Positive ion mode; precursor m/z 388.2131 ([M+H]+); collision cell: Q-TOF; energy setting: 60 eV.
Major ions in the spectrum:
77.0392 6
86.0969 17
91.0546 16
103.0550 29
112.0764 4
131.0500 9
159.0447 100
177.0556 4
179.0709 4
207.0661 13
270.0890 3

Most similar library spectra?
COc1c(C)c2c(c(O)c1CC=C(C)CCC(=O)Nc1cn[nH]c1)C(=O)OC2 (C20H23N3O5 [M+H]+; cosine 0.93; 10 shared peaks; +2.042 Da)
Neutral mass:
387.2046
Which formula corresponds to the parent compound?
C22H29NO5
Key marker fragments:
91.0546 = benzyl/tropylium, 77.0392 = phenyl
Functional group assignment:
lactone, amide, phenol, methoxy, benzene ring, piperidine
Structure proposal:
COc1c(C)c2c(c(O)c1CC=C(C)CCC(=O)N1CCCCC1)C(=O)OC2
